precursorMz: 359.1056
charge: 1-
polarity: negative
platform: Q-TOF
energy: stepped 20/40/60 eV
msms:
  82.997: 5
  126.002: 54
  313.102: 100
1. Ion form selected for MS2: [M+HCOO]-
2. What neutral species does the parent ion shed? CH2O2 (formic acid from the adduct) to 313.102
3. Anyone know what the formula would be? C17H18N2O2S
4. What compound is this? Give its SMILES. NC(=O)c1csc(C(=O)NC2(c3ccccc3)CCCC2)c1
5. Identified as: N2-(1-phenylcyclopentyl)thiophene-2,4-dicarboxamide
